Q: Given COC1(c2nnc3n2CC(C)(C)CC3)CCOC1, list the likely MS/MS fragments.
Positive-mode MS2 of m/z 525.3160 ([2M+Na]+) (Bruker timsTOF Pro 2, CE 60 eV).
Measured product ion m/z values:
117.071 313
131.117 298
192.115 999
220.144 817 [C12H18N3O+]
CCS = 227.2
